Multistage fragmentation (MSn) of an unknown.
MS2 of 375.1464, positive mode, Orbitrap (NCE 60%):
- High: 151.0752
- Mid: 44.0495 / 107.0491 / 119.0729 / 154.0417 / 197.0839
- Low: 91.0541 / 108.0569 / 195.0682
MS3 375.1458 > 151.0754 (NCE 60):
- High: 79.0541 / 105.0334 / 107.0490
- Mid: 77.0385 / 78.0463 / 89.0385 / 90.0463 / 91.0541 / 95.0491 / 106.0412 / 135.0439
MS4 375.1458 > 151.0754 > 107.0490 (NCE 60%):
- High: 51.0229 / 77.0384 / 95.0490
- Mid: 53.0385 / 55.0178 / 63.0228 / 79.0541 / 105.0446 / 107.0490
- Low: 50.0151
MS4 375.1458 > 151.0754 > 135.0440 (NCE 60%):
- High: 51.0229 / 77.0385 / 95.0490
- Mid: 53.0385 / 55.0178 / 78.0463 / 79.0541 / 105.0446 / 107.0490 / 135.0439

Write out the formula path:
C20H24ClN2O3+ -(C11H13ClN2O)-> C9H11O2+ -(C2H4O)-> C7H7O+
C20H24ClN2O3+ -(C11H13ClN2O)-> C9H11O2+ -(CH4)-> C8H7O2+
Anyone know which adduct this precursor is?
[M+H]+
Top-ranked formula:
C20H23ClN2O3
Q: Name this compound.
1-[4-(4-chlorophenyl)piperazin-1-yl]-2-(3,4-dimethoxyphenyl)ethanone
Structural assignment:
c1c(CC(=O)N2CCN(c3ccc(Cl)cc3)CC2)ccc(OC)c1OC
